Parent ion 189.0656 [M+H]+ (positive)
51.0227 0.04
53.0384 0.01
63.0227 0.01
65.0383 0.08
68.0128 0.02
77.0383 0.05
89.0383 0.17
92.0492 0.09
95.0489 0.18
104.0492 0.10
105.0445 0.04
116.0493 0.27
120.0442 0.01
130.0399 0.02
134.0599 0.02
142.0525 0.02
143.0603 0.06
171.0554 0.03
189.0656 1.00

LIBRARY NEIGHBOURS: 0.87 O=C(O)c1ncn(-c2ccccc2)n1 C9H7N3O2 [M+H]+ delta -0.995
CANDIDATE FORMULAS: C10H8N2O2 (-1.4 ppm), C7H12ClF3 (+1.9 ppm), C5H9ClN6 (+3.2 ppm)
FORMULA: C10H8N2O2
FRAGMENTS: 143.0603 C9H7N2+, 77.0383 C6H5+
SMILES: O=C(O)c1cn(-c2ccccc2)cn1
NAME: 1-Phenyl-1H-imidazole-4-carboxylic acid
INSTRUMENT: Orbitrap ID-X
COLLISION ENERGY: stepped or merged NCE 20/60/75
